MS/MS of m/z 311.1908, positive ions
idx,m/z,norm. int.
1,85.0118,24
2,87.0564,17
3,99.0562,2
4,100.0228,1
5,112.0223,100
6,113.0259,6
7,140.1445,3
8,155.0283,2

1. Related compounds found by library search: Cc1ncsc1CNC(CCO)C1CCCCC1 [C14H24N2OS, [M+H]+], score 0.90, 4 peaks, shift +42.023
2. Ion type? [M+H]+
3. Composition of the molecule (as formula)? C15H26N4OS
4. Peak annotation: 112.0223 C5H6NS+, 87.0564 C3H7N2O+
5. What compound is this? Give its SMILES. CCC1CCCCN1CCNC(=O)NCc1scnc1C
6. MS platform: Bruker timsTOF Pro 2
7. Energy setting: 60 eV
8. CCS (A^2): 173.3
